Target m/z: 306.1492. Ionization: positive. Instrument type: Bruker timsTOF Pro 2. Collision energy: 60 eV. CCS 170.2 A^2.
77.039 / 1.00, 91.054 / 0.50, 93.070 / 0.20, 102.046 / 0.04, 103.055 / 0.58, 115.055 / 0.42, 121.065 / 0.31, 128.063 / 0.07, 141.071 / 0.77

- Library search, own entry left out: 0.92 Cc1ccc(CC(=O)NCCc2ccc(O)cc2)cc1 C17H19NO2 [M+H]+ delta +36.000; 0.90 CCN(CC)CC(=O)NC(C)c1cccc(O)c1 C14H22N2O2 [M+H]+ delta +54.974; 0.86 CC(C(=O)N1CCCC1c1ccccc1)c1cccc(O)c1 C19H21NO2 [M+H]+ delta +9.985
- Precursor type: [M+H]+
- Elemental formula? C20H19NO2
- Total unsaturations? 12
- Does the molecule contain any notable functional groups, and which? amide, phenol, benzene ring
- Output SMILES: O=C(Cc1cccc2ccccc12)NCCc1ccc(O)cc1
